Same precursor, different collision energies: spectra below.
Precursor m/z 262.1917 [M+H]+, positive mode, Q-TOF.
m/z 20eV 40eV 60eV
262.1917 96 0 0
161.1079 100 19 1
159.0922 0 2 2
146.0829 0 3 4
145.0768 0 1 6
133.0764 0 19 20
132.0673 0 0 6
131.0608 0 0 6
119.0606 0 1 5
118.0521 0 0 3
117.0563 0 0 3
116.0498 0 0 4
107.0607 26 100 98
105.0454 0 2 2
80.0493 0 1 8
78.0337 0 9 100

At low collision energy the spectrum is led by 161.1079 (C10H13N2+); at high energy, 78.0337 (C5H4N+) takes over.
fragments: 161.1079 C10H13N2+; 133.0764 C8H9N2+; 107.0607 C6H7N2+; 78.0337 C5H4N+
formula: C15H23N3O
smiles: OC1CCC(NC2CCN(c3ccccn3)CC2)C1
